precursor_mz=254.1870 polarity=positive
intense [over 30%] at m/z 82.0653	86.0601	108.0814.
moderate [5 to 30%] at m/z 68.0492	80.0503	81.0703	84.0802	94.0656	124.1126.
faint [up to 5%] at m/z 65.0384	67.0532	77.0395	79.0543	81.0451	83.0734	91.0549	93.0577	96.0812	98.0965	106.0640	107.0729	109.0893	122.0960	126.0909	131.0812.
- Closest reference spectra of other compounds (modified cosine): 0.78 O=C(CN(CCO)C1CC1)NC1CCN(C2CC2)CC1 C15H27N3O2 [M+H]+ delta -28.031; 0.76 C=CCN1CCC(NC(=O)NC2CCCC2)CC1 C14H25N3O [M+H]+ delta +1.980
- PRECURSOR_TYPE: [M+H]+
- Formula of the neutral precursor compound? C13H23N3O2
- Determine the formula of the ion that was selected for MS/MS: C13H24N3O2+
- What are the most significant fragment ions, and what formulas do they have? 108.0814 C7H10N+, 86.0601 C4H8NO+, 82.0653 C5H8N+
- Hydrogen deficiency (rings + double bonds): 4
- Deduced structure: CC1CC(NC(=O)C2CC(O)CN2)CN1C1CC1
- MS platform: Bruker timsTOF Pro 2
- CE: 60 eV
- Collision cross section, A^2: 157.0
